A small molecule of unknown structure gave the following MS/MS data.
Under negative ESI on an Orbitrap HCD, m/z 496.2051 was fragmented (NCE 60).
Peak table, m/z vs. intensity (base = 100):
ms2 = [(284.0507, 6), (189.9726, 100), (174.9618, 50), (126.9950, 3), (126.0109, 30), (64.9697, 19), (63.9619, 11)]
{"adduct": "[M-H]-", "neutral_mass": "497.2115", "precursor_ion": "C24H35ClN3O4S-", "fragments": "189.9726 C6H5ClNO2S-, 174.9618 C6H4ClO2S-, 64.9697 HO2S-, 63.9619 O2S-", "formula": "C24H36ClN3O4S", "rdbe": "8", "groups": "amide; sulfonamide; benzene ring; piperidine; aryl chloride", "smiles": "CC(C)C(NC(=O)C1CCC(CNS(=O)(=O)c2ccc(Cl)cc2)CC1)C(=O)N1CCCCC1"}
